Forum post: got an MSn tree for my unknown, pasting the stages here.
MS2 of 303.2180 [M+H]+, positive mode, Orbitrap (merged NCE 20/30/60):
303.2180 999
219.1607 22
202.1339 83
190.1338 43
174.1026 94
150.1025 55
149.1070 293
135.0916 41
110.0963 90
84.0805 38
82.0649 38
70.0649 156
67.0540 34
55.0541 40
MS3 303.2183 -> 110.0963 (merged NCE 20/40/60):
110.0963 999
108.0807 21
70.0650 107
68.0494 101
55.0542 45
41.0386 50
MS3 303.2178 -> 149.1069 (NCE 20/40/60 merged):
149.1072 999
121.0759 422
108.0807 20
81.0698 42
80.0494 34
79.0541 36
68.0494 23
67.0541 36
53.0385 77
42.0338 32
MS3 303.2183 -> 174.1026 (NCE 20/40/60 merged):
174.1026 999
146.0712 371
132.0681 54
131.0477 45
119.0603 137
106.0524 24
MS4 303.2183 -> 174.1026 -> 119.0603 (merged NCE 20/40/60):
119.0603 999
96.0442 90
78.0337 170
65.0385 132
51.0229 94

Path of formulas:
C17H27N4O+ -(C10H15N3O)-> C7H12N+
C17H27N4O+ -(C8H14N2O)-> C9H13N2+
C17H27N4O+ -(C7H15NO)-> C10H12N3+ -(C3H5N)-> C7H7N2+
Q: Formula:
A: C17H26N4O
Q: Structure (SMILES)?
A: c1nc2c(c(NC3CCN(C4CCOCC4)C3)n1)CCCC2
Q: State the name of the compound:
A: N-[1-(oxan-4-yl)pyrrolidin-3-yl]-5,6,7,8-tetrahydroquinazolin-4-amine
